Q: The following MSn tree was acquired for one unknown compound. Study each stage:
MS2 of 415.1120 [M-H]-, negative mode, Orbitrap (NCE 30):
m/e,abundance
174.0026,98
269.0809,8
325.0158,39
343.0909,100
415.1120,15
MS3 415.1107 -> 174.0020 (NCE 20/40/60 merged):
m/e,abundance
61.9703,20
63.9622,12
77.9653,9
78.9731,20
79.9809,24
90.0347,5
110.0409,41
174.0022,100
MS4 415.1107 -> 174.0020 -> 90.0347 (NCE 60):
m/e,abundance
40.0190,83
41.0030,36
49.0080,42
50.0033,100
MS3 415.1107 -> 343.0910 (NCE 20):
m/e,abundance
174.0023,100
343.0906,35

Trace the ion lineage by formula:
C21H20FN2O4S- -(FH5O3)-> C21H15N2OS-
Question: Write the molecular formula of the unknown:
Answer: C21H21FN2O4S
Question: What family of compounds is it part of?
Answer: Indoles and derivatives / Carbazoles
Question: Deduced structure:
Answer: C1c2c(n(CCC(=O)O)c3ccccc23)CCC1NS(=O)(=O)c1ccc(F)cc1
Question: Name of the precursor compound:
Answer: Ramatroban
